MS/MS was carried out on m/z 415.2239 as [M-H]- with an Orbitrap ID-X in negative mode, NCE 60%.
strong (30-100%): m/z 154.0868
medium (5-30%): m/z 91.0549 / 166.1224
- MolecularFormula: C23H32N2O5
- The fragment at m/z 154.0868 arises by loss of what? C15H19NO3
- What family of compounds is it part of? Organic acids and derivatives > Carboxylic acids and derivatives > Amino acids, peptides, and analogues
- Which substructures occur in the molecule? carboxylic acid; ester; amide; secondary amine; benzene ring; pyrrolidine
- Structural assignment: CCOC(=O)C(CCc1ccccc1)NC(C)C(=O)N1C(C(=O)O)CC2CCCC21
- Annotated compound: Ramipril (Altace)
